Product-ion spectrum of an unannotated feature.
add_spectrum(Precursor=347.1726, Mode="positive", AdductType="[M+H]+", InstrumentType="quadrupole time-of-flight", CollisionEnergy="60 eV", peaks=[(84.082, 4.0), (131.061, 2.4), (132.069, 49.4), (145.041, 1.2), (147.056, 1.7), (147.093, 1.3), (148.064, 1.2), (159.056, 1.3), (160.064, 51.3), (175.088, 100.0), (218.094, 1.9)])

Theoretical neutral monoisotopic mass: 346.1641
The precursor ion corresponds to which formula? C17H23N4O4+
Formula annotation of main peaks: 175.088 C10H11N2O+, 160.064 C9H8N2O+, 132.069 C8H8N2+
Deduce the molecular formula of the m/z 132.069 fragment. C8H8N2+
m/z 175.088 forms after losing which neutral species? C7H12N2O3
Which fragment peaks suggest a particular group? 84.082 = tetrahydropyridinium (piperidine type)
Neutral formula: C17H22N4O4
Total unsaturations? 9
What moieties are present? carboxylic acid, methoxy, urea, benzene ring, piperidine, imidazole
Structure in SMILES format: COc1ccc2c(c1)nc(CNC(=O)N1CCCC(C(=O)O)C1)n2C
